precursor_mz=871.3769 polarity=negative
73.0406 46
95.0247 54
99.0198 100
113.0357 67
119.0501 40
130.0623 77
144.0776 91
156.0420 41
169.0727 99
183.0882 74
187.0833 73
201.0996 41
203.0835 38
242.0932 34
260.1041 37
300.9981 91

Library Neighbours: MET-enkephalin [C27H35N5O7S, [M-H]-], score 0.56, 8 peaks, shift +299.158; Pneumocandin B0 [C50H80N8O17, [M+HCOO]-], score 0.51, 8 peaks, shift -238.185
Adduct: [M-H]-
Neutral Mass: 872.3817
Formula: C42H52N10O11
Precursor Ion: C42H51N10O11-
Fragments: 201.0996 C7H13N4O3-; 99.0198 C3H3N2O2-; 73.0406 C2H5N2O-
Groups: amide; phenol; alcohol; primary amine; benzene ring; indole
Smiles: CC(NC(=O)CN)C(=O)NC(CO)C(=O)NC(Cc1ccccc1)C(=O)NC(Cc1ccc(O)cc1)C(=O)NC(CO)C(=O)NC(Cc1c[nH]c2ccccc12)C(=O)NCC(N)=O
Name: Leucokinin VIII
Instrument: Orbitrap ID-X
Collision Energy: 60% (normalized)
